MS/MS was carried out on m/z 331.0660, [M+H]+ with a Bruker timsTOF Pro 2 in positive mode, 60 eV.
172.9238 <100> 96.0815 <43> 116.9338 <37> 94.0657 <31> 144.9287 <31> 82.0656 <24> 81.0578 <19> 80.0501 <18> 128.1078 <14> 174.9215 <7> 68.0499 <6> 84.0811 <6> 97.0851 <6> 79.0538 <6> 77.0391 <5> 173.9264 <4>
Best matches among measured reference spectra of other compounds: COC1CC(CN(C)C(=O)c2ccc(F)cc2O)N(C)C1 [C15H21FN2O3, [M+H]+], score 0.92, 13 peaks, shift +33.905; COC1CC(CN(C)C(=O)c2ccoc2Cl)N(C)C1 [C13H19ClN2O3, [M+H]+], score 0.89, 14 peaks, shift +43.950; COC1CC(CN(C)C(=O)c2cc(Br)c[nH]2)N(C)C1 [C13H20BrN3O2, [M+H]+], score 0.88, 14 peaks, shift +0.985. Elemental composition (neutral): C13H19BrN2O3. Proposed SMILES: COC1CC(CN(C)C(=O)c2coc(Br)c2)N(C)C1.
